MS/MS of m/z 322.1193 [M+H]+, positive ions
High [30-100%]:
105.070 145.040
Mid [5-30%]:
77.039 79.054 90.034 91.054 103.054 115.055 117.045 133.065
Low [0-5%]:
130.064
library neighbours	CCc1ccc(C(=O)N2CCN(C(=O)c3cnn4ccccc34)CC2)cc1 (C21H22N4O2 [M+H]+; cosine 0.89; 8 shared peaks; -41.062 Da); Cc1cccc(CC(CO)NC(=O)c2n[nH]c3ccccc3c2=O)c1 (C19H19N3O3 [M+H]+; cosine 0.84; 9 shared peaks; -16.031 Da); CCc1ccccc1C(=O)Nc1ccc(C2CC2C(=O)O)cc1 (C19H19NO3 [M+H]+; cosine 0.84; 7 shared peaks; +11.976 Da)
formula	C18H15N3O3
fragments	145.040 C8H5N2O+, 117.045 C7H5N2+, 105.070 C8H9+, 79.054 C6H7+, 77.039 C6H5+
groups	amide; alcohol; benzene ring; pyrimidine
smiles	O=C(NC1c2ccccc2CC1O)c1nc2ccccc2c(=O)[nH]1
instrument	Bruker timsTOF Pro 2
collision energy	60 eV
ccs	179.2
